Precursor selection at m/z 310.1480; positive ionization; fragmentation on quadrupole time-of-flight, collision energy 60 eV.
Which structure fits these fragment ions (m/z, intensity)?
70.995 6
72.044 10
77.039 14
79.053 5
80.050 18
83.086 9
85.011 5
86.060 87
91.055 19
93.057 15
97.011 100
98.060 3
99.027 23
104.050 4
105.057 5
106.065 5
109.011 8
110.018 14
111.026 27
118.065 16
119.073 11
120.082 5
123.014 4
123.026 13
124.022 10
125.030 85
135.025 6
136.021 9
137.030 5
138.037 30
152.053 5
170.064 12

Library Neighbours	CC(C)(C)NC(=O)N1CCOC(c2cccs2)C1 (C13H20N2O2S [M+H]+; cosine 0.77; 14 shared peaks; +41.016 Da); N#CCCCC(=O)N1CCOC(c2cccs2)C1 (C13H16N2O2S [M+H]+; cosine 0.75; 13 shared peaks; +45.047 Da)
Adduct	[M+H]+
Formula	C16H23NO3S
Precursor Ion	C16H24NO3S+
Fragments	125.030 C6H7NS+; 97.011 C5H5S+; 86.060 C4H8NO+
Rdbe	6
Smiles	O=C(COC1CCCCC1)N1CCOC(c2cccs2)C1
